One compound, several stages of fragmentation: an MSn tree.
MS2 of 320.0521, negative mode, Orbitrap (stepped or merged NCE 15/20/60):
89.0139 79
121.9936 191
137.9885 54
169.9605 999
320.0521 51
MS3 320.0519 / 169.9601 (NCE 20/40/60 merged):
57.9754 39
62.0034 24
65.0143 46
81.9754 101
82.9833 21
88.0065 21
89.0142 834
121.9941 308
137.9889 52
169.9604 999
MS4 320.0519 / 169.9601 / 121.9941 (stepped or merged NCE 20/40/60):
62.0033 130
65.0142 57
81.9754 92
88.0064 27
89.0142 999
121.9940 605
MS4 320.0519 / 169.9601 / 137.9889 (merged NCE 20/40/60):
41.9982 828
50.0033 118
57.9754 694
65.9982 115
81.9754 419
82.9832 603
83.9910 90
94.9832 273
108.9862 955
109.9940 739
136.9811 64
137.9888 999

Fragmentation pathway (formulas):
C14H14N3O2S2-, minus C9H12NO gives C5H2N2OS2-, minus OS gives C5H2N2S-
C14H14N3O2S2-, minus C9H12NO gives C5H2N2OS2-, minus S gives C5H2N2OS-
Adduct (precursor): [M-H]-
Provide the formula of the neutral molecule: C14H15N3O2S2
Predicted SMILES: COc1c(C)cnc(C[S+]([O-])c2nc3sccc3[nH]2)c1C
